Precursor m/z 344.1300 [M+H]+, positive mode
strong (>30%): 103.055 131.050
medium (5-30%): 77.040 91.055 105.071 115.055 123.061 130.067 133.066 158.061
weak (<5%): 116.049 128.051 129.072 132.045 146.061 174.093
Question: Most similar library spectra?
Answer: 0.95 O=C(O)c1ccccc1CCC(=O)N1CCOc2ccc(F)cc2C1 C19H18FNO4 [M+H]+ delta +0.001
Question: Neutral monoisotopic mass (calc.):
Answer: 343.1220
Question: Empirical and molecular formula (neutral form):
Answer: C19H18FNO4
Question: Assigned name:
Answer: 2-[3-(6-fluoro-2,3,4,5-tetrahydro-1,4-benzoxazepin-4-yl)-3-oxopropyl]benzoic acid
Question: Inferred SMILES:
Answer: O=C(O)c1ccccc1CCC(=O)N1CCOc2cccc(F)c2C1
Question: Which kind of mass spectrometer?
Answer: Bruker timsTOF Pro 2
Question: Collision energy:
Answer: 60 eV
Question: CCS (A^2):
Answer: 173.0
